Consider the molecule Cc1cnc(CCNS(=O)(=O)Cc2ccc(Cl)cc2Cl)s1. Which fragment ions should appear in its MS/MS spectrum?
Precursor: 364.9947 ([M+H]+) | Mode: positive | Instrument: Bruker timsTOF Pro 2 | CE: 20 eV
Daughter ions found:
tall [>30%]: 114.0384 [C5H8NS+] 158.9771 364.9953 [C13H15Cl2N2O2S2+]
medium [5-30%]: 272.0070 301.0333
short [<5%]: 188.0038 189.0158 [C6H9N2OS2+] 265.0562
CCS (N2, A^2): 177.1
